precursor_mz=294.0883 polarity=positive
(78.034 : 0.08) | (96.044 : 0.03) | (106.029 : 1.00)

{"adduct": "[M+H]+", "formula": "C16H11N3O3", "class": "Benzopyrans / 1-benzopyrans", "groups": "amide, benzene ring, pyridine", "smiles": "c1oc2ccccc2c(=O)c1C=NNC(=O)c1cccnc1", "name": "STAT5 Inhibitor", "instrument": "Orbitrap ID-X", "collision_energy": "30% (normalized)"}
